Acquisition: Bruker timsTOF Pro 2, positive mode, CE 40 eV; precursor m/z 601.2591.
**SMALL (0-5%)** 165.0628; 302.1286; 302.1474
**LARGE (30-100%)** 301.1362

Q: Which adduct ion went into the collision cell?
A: [2M+H]+
Q: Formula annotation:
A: C17H17FN2O2
